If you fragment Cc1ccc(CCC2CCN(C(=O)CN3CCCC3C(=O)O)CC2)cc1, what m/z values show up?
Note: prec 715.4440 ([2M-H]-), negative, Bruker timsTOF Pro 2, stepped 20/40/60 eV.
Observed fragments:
**above 30% of base peak** 357.2177 [C21H29N2O3-]
**5-30%** 126.0560 [C6H8NO2-], 154.0507 [C7H8NO3-]
**below 5%** 110.0595 [C6H8NO-]
Ion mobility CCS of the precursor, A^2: 270.9
